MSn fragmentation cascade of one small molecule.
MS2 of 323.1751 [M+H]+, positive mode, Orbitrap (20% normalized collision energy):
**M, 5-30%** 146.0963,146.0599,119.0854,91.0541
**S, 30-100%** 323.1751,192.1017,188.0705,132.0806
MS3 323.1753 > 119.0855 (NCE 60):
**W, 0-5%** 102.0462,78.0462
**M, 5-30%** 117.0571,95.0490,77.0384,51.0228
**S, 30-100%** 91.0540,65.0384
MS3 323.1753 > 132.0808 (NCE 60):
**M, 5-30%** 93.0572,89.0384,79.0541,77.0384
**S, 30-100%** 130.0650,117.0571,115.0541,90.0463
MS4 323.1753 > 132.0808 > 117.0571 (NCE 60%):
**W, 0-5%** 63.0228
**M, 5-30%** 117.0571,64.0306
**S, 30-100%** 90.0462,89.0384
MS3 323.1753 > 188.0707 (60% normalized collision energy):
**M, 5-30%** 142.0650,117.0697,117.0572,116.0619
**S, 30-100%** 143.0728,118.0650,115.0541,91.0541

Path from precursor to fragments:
C20H23N2O2+ -(C11H12N2O2)-> C9H11+
C20H23N2O2+ -(C11H13NO2)-> C9H10N+ -(CH3)-> C8H7N+
C20H23N2O2+ -(C9H13N)-> C11H10NO2+
Question: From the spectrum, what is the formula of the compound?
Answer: C20H22N2O2
Question: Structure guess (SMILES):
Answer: CC(CNC(Cc1c[nH]c2ccccc12)C(=O)O)c1ccccc1
Question: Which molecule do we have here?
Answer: N-(2-phenylpropyl)tryptophan
